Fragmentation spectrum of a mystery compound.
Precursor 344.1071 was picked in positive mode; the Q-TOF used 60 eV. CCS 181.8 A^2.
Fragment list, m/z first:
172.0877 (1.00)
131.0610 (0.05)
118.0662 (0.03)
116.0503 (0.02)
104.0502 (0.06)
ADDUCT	[M+H]+
FORMULA	C17H17N3O3S
SMILES	S(=O)(=O)(Cc1nnc(-c2ccccc2)n1C)c1ccc(OC)cc1
NAME	3-[(4-methoxybenzenesulfonyl)methyl]-4-methyl-5-phenyl-4H-1,2,4-triazole
